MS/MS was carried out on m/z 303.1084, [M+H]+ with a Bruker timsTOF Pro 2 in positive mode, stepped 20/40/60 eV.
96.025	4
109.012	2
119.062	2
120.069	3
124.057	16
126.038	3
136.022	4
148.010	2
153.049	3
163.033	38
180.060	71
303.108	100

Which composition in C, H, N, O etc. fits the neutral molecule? C15H15FN4S. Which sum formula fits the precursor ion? C15H16FN4S+. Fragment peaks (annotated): 180.060 C8H10N3S+; 163.033 C8H7N2S+; 124.057 C7H7FN+; 96.025 C5H3FN+. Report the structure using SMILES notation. s1c(C)c(C)c2c(NC(C)c3cncc(F)c3)ncnc12.
